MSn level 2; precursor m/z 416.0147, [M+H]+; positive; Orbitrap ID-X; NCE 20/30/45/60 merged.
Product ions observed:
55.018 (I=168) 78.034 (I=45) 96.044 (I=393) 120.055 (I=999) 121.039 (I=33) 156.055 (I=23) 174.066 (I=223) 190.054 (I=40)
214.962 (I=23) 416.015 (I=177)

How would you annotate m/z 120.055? C6H6N3+. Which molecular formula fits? C17H11BrFN5O2. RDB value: 14. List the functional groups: benzene ring; pyridine; aryl fluoride; aryl bromide. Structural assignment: o1nc(-c2cc(Br)ccc2F)nc1CCc1nc(-c2ccccn2)no1.
